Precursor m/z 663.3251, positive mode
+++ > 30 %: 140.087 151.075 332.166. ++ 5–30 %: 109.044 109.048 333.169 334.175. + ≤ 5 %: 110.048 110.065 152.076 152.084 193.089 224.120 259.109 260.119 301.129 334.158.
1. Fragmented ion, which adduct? [2M+H]+
2. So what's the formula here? C19H22FNO3
3. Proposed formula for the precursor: C38H45F2N2O6+
4. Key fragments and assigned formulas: 332.166 C19H23FNO3+, 151.075 C9H11O2+, 140.087 C8H11FN+, 109.044 C7H6F+
5. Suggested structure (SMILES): COc1ccc(CCC(=O)N(C)Cc2ccccc2F)cc1OC
6. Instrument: Bruker timsTOF Pro 2
7. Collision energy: stepped 20/40/60 eV
8. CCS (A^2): 257.2
